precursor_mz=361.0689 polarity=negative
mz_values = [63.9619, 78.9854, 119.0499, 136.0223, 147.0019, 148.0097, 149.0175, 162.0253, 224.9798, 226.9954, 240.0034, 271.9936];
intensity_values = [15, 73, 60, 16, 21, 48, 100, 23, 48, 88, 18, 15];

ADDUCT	[M-H]-
FORMULA	C17H18N2O3S2
FRAGMENTS	226.9954 C8H7N2O2S2-, 224.9798 C8H5N2O2S2-, 149.0175 C7H5N2S-, 119.0499 C8H7O-, 78.9854 CH3O2S-
GROUPS	sulfone, methoxy, benzene ring, thiazole
SMILES	COc1ccc(CCNc2nc3c(S(C)(=O)=O)cccc3s2)cc1
NAME	4-methanesulfonyl-N-[2-(4-methoxyphenyl)ethyl]-1,3-benzothiazol-2-amine
INSTRUMENT	Orbitrap ID-X
COLLISION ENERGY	NCE 60%
